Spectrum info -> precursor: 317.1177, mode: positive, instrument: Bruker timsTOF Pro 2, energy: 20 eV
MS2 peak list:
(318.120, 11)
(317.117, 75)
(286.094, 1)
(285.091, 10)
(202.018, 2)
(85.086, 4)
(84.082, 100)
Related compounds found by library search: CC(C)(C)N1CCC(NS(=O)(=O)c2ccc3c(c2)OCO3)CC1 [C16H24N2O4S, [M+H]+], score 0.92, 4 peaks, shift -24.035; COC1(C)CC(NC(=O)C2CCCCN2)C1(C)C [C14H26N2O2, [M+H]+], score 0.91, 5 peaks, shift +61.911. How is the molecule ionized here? [M+H]+. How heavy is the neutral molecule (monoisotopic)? 316.1093. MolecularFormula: C13H20N2O5S. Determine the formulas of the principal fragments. 285.091 C12H17N2O4S+; 84.082 C5H10N+. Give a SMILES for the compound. N(C1CCNCC1)S(=O)(=O)c1c(C)oc(C)c1C(=O)OC. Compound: methyl 2,5-dimethyl-4-[(piperidin-4-yl)sulfamoyl]furan-3-carboxylate.
